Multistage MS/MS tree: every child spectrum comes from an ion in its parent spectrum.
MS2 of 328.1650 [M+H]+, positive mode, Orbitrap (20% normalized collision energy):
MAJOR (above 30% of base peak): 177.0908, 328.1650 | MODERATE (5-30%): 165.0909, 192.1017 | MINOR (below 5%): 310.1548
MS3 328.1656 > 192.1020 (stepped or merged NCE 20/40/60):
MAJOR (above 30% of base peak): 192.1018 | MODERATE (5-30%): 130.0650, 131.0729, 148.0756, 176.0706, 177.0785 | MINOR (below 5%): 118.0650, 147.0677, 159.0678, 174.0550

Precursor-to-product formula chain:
C18H22N3O3+ -(C7H8N2O)-> C11H14NO2+
Elemental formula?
C18H21N3O3
Structure, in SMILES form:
COc1cc2c(cc1OC)CN(C(=O)c1nc(C)cc(C)n1)CC2
